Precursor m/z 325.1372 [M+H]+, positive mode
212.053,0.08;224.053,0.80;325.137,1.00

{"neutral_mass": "324.1296", "formula": "C19H20N2OS", "precursor_ion": "C19H21N2OS+", "smiles": "CCCCC(=O)NCc1ccc(-c2nc3ccccc3s2)cc1", "instrument": "Orbitrap ID-X", "collision_energy": "NCE 20"}
